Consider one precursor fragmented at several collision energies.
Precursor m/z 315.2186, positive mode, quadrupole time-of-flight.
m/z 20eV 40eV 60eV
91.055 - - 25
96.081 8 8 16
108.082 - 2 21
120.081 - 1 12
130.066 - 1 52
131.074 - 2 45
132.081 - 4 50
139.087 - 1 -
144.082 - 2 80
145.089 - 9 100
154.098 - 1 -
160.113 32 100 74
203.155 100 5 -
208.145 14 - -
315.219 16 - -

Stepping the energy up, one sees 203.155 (C13H19N2+) lose its lead to 145.089 (C10H11N+).
{"adduct": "[M+H]+", "formula": "C18H26N4O", "smiles": "n1nc(C(C)C)oc1CN1CCC(Nc2cccc(C)c2)CC1", "name": "N-(3-methylphenyl)-1-{[5-(propan-2-yl)-1,3,4-oxadiazol-2-yl]methyl}piperidin-4-amine"}
